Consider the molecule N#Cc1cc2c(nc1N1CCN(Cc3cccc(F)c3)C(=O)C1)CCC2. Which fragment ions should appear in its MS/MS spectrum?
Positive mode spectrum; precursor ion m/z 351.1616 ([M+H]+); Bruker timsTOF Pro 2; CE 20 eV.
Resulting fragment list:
strong (>30%): 323.167 [C19H20FN4+] 351.162 [C20H20FN4O+]
medium (5-30%): 109.045 [C7H6F+] 152.087 [C9H11FN+] 186.103 200.082 [C11H10N3O+] 200.119 [C12H14N3+] 241.109 [C13H13N4O+]
weak (<5%): 172.088
CCS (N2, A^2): 173.0
